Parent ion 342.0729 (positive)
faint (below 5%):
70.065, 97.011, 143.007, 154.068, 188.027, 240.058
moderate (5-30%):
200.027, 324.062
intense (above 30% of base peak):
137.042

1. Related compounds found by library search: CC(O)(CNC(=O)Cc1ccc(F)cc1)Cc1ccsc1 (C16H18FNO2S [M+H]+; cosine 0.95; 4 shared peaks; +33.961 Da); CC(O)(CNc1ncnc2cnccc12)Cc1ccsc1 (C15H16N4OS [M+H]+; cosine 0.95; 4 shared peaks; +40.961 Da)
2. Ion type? [M+H]+
3. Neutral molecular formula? C16H17ClFNO2S
4. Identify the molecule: 2-(2-chloro-6-fluorophenyl)-N-{2-hydroxy-2-[(thiophen-3-yl)methyl]propyl}acetamide
5. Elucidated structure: CC(O)(CNC(=O)Cc1c(F)cccc1Cl)Cc1ccsc1
6. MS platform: Orbitrap ID-X
7. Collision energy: NCE 20
